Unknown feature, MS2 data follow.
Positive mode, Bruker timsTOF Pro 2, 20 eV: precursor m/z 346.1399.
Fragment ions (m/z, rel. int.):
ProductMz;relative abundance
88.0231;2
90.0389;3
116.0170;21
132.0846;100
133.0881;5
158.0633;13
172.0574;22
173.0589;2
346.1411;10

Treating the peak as [M+H]+ leaves a neutral of 346.1399 - 1.0073 = 345.1326 Da.
Accurate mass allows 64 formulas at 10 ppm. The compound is C15H21F2N3O2S (+1.1 ppm, 6 rings plus double bonds).
Working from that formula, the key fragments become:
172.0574 C8H8F2NO+, loss of C7H14N2OS
158.0633 C7H12NOS+, loss of C8H10F2N2O
132.0846 C6H14NS+, loss of C9H8F2N2O2
90.0389 C3H8NS+, loss of C12H14F2N2O2
Note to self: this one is CC1CCN(C(=O)NCc2cccnc2OCC(F)F)CCS1, C15H21F2N3O2S.
